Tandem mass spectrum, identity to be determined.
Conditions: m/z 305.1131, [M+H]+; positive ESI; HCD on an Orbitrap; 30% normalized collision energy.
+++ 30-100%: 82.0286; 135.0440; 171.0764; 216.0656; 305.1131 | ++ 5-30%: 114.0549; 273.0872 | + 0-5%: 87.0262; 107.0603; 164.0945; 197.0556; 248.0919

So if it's [M+H]+, the molecule itself is 305.1131 - 1.0073 = 304.1058 Da.
With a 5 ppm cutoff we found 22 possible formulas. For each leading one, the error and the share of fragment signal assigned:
C15H16N2O5 -0.3 ppm, 100%
C13H18F2N2O2S +0.4 ppm, 100%
C10H17ClN6O3 +2.5 ppm, 91%
C9H17N6O4P +3.1 ppm, 92%
Candidate C15H16N2O5 preferred (-0.3 ppm, RDBE 9); candidates such as C13H18F2N2O2S achieve the same coverage only with more heteroatom kinds.
Fragments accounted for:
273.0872 C14H13N2O4+, loss of methanol (CH4O)
216.0656 C12H10NO3+, loss of C3H7NO2
135.0440 C8H7O2+, loss of C7H10N2O3
Spectrum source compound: COC(=O)c1cc(C)ccc1Oc1cc(=O)n(C)c(=O)n1C, C15H16N2O5.
